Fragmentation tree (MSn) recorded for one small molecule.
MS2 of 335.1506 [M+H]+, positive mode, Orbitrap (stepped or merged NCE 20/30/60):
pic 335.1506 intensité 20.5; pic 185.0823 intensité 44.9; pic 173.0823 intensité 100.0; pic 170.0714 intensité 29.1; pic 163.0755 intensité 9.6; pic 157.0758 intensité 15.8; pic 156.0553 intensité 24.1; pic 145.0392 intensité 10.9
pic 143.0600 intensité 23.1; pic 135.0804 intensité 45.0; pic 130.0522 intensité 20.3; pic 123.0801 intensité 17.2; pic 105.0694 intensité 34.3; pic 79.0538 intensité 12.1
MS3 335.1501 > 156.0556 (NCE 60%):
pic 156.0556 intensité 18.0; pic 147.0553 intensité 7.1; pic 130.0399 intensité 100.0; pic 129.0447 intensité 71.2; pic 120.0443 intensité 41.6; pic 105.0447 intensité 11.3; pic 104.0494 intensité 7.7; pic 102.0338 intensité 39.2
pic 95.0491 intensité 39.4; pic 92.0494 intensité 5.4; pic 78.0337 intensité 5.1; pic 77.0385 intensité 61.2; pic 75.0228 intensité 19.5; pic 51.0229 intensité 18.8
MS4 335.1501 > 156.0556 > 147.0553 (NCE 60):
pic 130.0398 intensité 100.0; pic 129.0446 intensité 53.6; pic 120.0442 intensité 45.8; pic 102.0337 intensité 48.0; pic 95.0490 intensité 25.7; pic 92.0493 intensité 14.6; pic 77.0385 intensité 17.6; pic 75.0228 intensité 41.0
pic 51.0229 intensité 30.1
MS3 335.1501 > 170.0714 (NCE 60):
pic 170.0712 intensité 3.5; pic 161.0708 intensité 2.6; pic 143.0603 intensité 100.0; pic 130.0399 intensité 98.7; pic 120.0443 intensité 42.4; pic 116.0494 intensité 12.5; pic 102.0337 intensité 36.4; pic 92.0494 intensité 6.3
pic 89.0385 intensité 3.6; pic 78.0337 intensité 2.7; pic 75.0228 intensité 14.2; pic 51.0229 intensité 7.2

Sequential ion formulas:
C19H19N4O2+ -(C10H13NO2)-> C9H6N3+
Formula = C19H18N4O2
Smiles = Cc1cc(C)cc(OCC(=O)NN=Cc2cnc3ccccc3n2)c1
Name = 2-(3,5-dimethylphenoxy)-N'-(2-quinoxalinylmethylene)acetohydrazide
